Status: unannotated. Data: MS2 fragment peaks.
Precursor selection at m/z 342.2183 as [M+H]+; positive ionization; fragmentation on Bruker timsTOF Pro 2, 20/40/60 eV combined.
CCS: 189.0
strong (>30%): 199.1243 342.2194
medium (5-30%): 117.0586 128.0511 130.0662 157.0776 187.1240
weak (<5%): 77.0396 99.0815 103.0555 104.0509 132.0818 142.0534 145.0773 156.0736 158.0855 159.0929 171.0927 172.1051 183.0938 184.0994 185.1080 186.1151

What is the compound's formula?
C20H27N3O2
Putative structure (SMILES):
CC(C)c1nn(-c2ccccc2)cc1CNC(=O)C1(C)CCCOC1
